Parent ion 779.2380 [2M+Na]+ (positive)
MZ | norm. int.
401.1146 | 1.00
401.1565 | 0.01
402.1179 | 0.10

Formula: C18H22N2O5S
Instrument: Bruker timsTOF Pro 2
Collision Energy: 60 eV
Ccs: 270.2
